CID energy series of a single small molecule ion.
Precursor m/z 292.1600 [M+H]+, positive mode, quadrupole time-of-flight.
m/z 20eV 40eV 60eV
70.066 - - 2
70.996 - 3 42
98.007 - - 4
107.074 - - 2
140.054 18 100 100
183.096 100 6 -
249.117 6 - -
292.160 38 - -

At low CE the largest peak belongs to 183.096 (C9H15N2S+); by high CE, 140.054 (C7H10NS+) is largest.
{"fragments": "183.096 C9H15N2S+, 140.054 C7H10NS+", "formula": "C14H21N5S", "smiles": "CC(C)c1nc(CN(C)Cc2nnc3n2CCC3)cs1", "name": "methyl({[2-(propan-2-yl)-1,3-thiazol-4-yl]methyl})({5H,6H,7H-pyrrolo[2,1-c][1,2,4]triazol-3-yl}methyl)amine"}
